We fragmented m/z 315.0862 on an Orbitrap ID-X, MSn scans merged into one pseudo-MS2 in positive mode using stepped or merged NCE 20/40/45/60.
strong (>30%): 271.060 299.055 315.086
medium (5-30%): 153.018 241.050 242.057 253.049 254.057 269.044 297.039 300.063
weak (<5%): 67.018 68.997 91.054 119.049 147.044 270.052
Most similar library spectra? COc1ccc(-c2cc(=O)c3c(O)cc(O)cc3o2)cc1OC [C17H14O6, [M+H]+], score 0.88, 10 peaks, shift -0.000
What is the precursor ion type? [M+H]+
Suggest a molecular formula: C17H14O6
What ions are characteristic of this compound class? 153.018 = flavonoid A-ring RDA ion (1,3A+)
Superclass/class: Flavonoids
npclassifier: Shikimates and Phenylpropanoids / Flavonoids
Connectivity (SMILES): COc1cc(O)c2c(=O)cc(-c3ccc(O)c(OC)c3)oc2c1
Proposed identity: Velutin
Which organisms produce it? Lethedon tannensis, Artemisia gmelinii, among others
